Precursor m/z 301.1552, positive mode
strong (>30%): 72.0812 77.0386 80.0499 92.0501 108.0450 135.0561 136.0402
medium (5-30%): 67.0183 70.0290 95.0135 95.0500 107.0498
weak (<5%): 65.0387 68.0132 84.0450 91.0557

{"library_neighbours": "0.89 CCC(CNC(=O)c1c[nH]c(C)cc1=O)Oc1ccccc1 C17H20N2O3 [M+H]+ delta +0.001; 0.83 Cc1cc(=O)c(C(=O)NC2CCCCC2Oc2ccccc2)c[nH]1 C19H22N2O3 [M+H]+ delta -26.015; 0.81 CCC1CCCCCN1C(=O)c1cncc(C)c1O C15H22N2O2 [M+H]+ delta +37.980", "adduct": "[M+H]+", "formula": "C17H20N2O3", "diagnostic_ions": "77.0386 = phenyl", "smiles": "Cc1cc(=O)c(C(=O)NC(C)C(C)Oc2ccccc2)c[nH]1", "instrument": "Bruker timsTOF Pro 2", "collision_energy": "60 eV", "ccs": "170.6"}
